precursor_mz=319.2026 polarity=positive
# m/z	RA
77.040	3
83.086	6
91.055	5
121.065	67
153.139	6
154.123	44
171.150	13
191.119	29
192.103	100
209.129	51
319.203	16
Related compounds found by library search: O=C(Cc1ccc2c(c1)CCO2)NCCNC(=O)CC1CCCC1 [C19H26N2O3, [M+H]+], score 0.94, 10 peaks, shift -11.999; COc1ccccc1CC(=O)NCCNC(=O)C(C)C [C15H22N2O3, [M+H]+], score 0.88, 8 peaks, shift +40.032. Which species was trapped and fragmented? [M+H]+. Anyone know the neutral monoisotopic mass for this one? 318.1943. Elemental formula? C18H26N2O3. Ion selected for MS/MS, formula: C18H27N2O3+. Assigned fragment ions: 209.129 C11H17N2O2+, 192.103 C11H14NO2+, 121.065 C8H9O+. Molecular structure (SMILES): c1cc(OC)ccc1CC(=O)NCCNC(=O)CC1CCCC1. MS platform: Bruker timsTOF Pro 2. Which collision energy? stepped 20/40/60 eV. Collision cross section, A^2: 186.5.
